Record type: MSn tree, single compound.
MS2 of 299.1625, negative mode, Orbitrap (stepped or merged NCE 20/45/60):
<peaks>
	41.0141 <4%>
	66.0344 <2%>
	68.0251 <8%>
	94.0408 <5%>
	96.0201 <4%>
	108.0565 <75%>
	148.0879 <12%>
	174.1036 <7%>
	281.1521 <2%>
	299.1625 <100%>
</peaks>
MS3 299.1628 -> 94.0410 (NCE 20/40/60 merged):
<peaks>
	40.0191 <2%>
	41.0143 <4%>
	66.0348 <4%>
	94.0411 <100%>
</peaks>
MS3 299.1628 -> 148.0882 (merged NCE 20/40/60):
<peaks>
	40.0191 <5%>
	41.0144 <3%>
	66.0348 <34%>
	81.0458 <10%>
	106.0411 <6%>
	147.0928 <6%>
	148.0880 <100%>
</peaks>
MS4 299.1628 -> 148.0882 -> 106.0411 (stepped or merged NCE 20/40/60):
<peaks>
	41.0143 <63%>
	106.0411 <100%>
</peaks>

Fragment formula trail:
C15H19N6O- -(C11H15N3O)-> C4H4N3-
C15H19N6O- -(C7H9N3O)-> C8H10N3- -(C3H6)-> C5H4N3-
ADDUCT	[M-H]-
FORMULA	C15H20N6O
SMILES	Cc1cc(NCC2CCC(c3ncn[nH]3)O2)nc(C2CC2)n1
